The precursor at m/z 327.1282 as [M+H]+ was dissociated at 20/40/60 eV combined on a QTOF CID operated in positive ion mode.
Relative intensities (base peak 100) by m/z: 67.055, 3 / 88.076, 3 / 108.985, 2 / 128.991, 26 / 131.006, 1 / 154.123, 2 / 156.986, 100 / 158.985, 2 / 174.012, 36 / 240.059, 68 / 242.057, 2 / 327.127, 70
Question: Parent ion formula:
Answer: C16H21ClFN2O2+
Question: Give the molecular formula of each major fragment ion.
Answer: 240.059 C12H12ClFNO+; 174.012 C7H6ClFNO+; 156.986 C7H3ClFO+; 128.991 C6H3ClF+; 67.055 C5H7+
Question: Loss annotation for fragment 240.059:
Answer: C4H9NO
Question: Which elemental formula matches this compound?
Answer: C16H20ClFN2O2
Question: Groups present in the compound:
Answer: amide; alcohol; tertiary amine; benzene ring; pyrrolidine; aryl fluoride; aryl chloride
Question: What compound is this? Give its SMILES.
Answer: O=C(NC1CCCC1N1CCC(O)C1)c1ccc(F)c(Cl)c1
